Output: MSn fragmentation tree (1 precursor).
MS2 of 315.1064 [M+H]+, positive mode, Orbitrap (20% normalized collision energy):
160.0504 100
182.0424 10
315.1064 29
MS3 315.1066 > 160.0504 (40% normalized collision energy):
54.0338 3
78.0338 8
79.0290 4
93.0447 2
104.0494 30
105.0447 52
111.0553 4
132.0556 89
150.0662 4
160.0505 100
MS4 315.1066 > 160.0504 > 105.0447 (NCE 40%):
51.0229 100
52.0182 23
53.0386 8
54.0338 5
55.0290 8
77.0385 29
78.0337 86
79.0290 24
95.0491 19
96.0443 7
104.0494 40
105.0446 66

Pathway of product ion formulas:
C13H14F3N4O2+ -(C5H8F3NO)-> C8H6N3O+ -(C2HNO)-> C6H5N2+
Formula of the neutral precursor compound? C13H13F3N4O2. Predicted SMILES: C1CN(C(=O)c2cnn3ccc(N)cc23)CC(C(F)(F)F)O1.
